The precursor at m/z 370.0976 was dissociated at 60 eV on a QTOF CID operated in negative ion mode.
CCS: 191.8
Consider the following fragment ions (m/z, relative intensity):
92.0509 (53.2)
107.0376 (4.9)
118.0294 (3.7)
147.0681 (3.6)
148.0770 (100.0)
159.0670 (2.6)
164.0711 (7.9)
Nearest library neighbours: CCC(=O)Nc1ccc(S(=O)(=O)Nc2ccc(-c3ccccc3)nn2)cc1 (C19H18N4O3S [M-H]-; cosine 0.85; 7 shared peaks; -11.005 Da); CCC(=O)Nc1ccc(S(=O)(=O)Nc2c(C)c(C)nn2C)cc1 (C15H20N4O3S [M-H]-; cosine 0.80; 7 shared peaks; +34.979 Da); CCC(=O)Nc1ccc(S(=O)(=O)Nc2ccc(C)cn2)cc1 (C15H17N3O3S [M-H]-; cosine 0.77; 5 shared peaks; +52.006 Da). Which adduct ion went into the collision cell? [M-H]-. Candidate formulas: C17H17N5O3S (-0.9 ppm), C12H23ClF4NO3P (+2.3 ppm), C17H17F4N3S (-8.2 ppm), C12H17N7O5S (+9.9 ppm); 114 CHNOPSFCl formulas within 10 ppm. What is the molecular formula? C17H17N5O3S. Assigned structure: CCC(=O)Nc1ccc(S(=O)(=O)Nc2cc(-c3ccncc3)n[nH]2)cc1.
